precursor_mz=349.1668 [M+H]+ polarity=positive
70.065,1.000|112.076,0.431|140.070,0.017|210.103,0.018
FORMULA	C20H20N4O2
FRAGMENTS	112.076 C6H10NO+, 70.065 C4H8N+
RDBE	13
SMILES	CC(=O)N1CCCC1C(=O)Nc1ccc(-n2ncc3ccccc32)cc1
INSTRUMENT	Bruker timsTOF Pro 2
COLLISION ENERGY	40 eV
CCS	191.4
